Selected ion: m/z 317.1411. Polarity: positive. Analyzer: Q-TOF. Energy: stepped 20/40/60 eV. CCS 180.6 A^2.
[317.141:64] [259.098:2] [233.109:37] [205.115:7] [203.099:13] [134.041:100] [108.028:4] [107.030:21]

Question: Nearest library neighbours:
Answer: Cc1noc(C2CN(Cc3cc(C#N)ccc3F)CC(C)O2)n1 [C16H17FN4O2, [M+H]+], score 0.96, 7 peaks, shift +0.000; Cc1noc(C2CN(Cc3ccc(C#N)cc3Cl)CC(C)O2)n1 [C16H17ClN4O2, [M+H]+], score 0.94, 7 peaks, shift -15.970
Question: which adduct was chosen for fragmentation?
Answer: [M+H]+
Question: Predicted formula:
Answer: C16H17FN4O2
Question: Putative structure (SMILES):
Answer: Cc1noc(C2CN(Cc3cccc(C#N)c3F)CC(C)O2)n1
